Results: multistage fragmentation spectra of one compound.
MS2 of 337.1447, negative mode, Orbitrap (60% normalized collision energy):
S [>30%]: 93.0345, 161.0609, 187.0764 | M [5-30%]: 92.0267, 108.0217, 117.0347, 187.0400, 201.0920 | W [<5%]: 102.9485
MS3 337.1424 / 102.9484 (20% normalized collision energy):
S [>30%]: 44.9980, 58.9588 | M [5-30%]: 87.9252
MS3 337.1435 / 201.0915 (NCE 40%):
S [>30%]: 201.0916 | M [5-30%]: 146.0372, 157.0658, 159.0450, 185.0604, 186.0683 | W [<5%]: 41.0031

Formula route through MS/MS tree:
C21H21O4-, minus C8H8O2 gives C13H13O2-
{"adduct": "[M-H]-", "formula": "C21H22O4", "class": "Phenylpropanoids and polyketides > Linear 1,3-diarylpropanoids > Chalcones and dihydrochalcones", "smiles": "C=CC(C)(C)c1cc(C=CC(=O)c2ccc(OC)cc2)c(O)cc1O"}
